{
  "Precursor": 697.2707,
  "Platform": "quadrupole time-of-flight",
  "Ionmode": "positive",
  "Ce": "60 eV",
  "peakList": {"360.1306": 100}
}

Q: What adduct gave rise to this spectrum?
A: [2M+Na]+
Q: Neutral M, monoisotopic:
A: 337.1402
Q: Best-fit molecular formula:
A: C17H18F3N3O
